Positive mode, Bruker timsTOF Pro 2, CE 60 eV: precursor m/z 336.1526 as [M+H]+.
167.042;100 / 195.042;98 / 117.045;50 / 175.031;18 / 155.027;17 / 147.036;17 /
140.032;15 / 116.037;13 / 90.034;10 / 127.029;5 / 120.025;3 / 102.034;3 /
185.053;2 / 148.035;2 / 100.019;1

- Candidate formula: C17H19F2N3O2
- Which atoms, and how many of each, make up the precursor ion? C17H20F2N3O2+
- Peak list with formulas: 167.042 C8H5F2N2+; 127.029 C8H3N2+; 116.037 C7H4N2+; 102.034 C7H4N+; 90.034 C6H4N+
- Loss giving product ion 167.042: C9H15NO2
- Structure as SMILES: O=C(c1cccc2[nH]c(C(F)F)nc12)N(CC1CCOC1)C1CC1
- Identity: N-cyclopropyl-2-(difluoromethyl)-N-[(oxolan-3-yl)methyl]-1H-1,3-benzodiazole-4-carboxamide
